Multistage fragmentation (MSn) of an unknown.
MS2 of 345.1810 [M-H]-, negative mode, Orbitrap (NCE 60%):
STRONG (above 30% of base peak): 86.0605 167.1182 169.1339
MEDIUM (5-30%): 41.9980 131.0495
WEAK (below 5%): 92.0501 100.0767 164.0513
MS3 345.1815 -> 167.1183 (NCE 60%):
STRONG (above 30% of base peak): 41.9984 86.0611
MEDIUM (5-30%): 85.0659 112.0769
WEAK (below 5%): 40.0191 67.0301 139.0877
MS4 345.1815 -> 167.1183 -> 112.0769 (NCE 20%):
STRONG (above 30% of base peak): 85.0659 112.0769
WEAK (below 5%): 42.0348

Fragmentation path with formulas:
C19H25N2O4- -(C10H10O3)-> C9H15N2O- -(C3H5N)-> C6H10NO-
From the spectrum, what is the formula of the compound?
C19H26N2O4
Output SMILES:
CC(C)C(=O)NC1CCCN(C(=O)CCc2ccccc2C(=O)O)C1
